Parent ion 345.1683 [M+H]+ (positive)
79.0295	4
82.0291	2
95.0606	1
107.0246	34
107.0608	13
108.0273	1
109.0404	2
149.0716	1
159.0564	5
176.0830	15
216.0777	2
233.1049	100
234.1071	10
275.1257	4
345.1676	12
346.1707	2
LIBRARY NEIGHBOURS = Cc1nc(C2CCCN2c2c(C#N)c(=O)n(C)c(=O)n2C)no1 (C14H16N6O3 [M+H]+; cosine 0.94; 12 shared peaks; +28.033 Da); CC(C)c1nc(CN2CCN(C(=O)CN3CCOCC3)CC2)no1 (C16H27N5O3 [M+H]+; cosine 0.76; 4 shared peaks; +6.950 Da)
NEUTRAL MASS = 344.1597
FORMULA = C16H20N6O3
SMILES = CC(C)c1nc(C2CCCN2c2c(C#N)c(=O)n(C)c(=O)n2C)no1
INSTRUMENT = Bruker timsTOF Pro 2
COLLISION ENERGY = 20/40/60 eV combined
CCS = 179.1
